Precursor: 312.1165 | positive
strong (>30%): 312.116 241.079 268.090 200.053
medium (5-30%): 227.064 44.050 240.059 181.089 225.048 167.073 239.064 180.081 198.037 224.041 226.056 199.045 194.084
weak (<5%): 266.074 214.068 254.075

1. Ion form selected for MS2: [M+H]+
2. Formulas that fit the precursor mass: C17H17N3OS (0.0 ppm), C11H16F3N3O4 (-0.2 ppm), C16H19ClFNO2 (+1.2 ppm), C12H12F3N7 (-4.5 ppm); 18 CHNOPSFCl formulas within 5 ppm
3. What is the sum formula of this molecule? C17H17N3OS
4. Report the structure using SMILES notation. Cc1sc2ncnc(N3CCOCC3)c2c1-c1ccccc1
5. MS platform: Orbitrap ID-X
6. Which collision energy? NCE 60
